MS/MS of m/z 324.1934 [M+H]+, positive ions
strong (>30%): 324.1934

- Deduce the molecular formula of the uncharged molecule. C17H21N7
- Instrument: Orbitrap ID-X
- Collision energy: NCE 20
